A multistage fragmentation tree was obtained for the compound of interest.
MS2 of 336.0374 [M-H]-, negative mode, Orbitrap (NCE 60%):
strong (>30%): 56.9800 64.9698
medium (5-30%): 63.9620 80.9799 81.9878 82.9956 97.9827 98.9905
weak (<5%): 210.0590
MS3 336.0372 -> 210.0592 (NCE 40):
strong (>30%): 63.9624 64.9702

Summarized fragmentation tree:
C15H14NO4S2- -(C5H2O2S)-> C10H12NO2S-
FORMULA: C15H15NO4S2
SMILES: O=C(O)c1ccc(S(=O)(=O)N2CCCC2c2ccccc2)s1
